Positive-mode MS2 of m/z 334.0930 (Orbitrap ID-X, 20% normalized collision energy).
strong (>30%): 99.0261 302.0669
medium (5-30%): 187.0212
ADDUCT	[M+H]+
CANDIDATE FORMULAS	C17H19NO2S2 (0.0 ppm), C13H15F3N3O2P (+1.0 ppm), C11H12N9O2P (+1.7 ppm), C12H11F4N5O2 (+2.5 ppm), C12H19F4NOS2 (+3.9 ppm); 37 CHNOPSFCl formulas within 5 ppm
FORMULA	C17H19NO2S2
FRAGMENTS	302.0669 C16H16NOS2+; 187.0212 C11H7OS+; 99.0261 C5H7S+
SMILES	COC1(CNC(=O)c2ccc(-c3ccsc3)cc2)CCSC1
